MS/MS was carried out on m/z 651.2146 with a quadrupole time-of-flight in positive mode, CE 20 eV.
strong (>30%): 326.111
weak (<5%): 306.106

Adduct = [2M+H]+
Neutral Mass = 325.1038
Formula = C15H14F3N3O2
Precursor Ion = C30H29F6N6O4+
Fragments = 326.111 C15H15F3N3O2+
